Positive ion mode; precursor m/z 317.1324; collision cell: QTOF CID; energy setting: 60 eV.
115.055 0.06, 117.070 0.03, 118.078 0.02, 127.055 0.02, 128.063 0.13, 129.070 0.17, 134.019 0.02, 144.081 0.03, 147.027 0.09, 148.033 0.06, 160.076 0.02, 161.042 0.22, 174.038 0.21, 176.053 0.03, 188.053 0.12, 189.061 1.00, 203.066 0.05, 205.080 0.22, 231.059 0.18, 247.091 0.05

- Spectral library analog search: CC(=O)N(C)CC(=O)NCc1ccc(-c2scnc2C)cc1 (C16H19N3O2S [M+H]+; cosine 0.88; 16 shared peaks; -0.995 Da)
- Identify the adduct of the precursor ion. [M+H]+
- Formulas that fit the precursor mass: C11H26Cl2N4S (-1.3 ppm), C17H20N2O2S (+1.8 ppm), C13H26ClFO3S (-7.6 ppm); 52 CHNOPSFCl formulas within 10 ppm
- Formula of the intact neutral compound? C17H20N2O2S
- Write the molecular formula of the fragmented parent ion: C17H21N2O2S+
- Can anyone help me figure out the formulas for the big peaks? 247.091 C13H15N2OS+; 231.059 C12H11N2OS+; 205.080 C11H13N2S+; 203.066 C11H11N2S+; 189.061 C11H11NS+; 188.053 C11H10NS+; 174.038 C10H8NS+
- Sum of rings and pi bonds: 9
- Please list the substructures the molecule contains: amide, alcohol, benzene ring, thiazole
- Inferred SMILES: Cc1ncsc1-c1ccc(CNC(=O)CC2(O)CCC2)cc1
